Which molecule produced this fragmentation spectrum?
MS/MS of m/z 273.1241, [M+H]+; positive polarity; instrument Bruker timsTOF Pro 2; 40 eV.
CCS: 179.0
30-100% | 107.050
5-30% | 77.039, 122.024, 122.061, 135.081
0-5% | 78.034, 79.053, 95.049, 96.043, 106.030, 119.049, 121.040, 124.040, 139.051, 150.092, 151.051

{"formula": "C15H16N2O3", "smiles": "CCOc1ccc(CNC(=O)c2ccc(O)nc2)cc1", "name": "N-[(4-ethoxyphenyl)methyl]-6-hydroxypyridine-3-carboxamide"}
